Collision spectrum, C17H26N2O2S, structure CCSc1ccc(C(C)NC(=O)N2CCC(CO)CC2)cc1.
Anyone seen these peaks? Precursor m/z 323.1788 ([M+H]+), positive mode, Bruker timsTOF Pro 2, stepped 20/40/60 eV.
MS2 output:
major, >30%: 165.074
moderate, 5-30%: 135.027, 142.087, 137.042, 136.033, 104.062, 159.114, 103.054, 109.011
minor, <5%: 116.108, 91.054, 185.128, 323.178
